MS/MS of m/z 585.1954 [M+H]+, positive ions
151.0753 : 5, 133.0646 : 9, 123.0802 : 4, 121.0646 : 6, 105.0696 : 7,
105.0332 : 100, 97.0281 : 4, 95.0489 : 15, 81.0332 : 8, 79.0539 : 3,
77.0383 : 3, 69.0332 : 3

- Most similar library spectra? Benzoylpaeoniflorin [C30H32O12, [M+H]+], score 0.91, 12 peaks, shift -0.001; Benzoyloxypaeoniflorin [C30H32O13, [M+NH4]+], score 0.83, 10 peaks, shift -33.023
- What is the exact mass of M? 584.1894
- What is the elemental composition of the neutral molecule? C30H32O12
- Which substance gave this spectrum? Benzoylalbiflorin
- SMILES: CC12CC(O)C3CC1(OC1OC(COC(=O)c4ccccc4)C(O)C(O)C1O)C3(COC(=O)c1ccccc1)C(=O)O2
- MS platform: Orbitrap ID-X
- Collision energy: NCE 60%
